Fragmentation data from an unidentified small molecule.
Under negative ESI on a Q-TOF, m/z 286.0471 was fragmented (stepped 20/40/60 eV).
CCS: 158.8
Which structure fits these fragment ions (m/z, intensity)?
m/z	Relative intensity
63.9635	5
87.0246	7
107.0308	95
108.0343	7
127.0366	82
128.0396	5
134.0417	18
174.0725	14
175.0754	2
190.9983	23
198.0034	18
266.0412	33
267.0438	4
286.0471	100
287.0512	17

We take [M-H]-, so the intact neutral weighs 286.0471 + 1.0073 = 287.0544 Da.
Of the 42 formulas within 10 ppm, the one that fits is C11H11F2N3O2S (+1.3 ppm, RDBE 7).
Here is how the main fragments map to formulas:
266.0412 C11H9FN3O2S-, loss of hydrogen fluoride (FH)
190.9983 C7H5F2O2S-, loss of C4H5N3
127.0366 C7H5F2-, loss of C4H5N3O2S
107.0308 C7H4F-, loss of C4H6FN3O2S
87.0246 C7H3-, loss of C4H7F2N3O2S
63.9635 O2S-, loss of C11H10F2N3
Candidate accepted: Cc1cc(S(=O)(=O)Nc2c[nH]nc2C)c(F)cc1F, C11H11F2N3O2S.
